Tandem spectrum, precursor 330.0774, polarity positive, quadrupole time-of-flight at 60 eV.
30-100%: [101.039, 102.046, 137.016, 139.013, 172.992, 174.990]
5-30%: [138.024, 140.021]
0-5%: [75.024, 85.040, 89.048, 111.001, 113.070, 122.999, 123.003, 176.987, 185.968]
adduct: [M+H]+
candidate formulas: C14H17Cl2N3O2 (+1.0 ppm), C7H14Cl2FN9O (+5.7 ppm), C10H13Cl2N9 (+9.2 ppm); 81 CHNOPSFCl formulas within 10 ppm
formula: C14H17Cl2N3O2
fragments: 172.992 C8H7Cl2+, 138.024 C8H7Cl+, 137.016 C8H6Cl+, 102.046 C8H6+, 101.039 C8H5+
rdbe: 7
smiles: CC(C(=O)NC1CCN(C(N)=O)C1)c1ccc(Cl)c(Cl)c1
